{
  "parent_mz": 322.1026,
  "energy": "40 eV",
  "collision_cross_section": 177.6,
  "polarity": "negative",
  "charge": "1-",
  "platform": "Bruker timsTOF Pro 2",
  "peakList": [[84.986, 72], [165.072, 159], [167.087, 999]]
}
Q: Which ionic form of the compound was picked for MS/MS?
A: [M-H]-
Q: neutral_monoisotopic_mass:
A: 323.1092
Q: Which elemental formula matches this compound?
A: C18H17N3OS
Q: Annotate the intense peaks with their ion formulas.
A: 167.087 C13H11-; 165.072 C13H9-; 84.986 C2HN2S-
Q: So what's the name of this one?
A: N-(1,1-diphenylpropan-2-yl)-1,2,3-thiadiazole-5-carboxamide
Q: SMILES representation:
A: CC(NC(=O)c1cnns1)C(c1ccccc1)c1ccccc1
